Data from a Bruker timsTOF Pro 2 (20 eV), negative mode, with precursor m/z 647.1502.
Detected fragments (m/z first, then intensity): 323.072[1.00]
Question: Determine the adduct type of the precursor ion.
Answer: [2M-H]-
Question: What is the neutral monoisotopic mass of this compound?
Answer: 324.0789
Question: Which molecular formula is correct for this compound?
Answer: C14H14ClFN4O2
Question: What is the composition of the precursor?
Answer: C28H27Cl2F2N8O4-
Question: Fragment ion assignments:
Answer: 323.072 C14H13ClFN4O2-
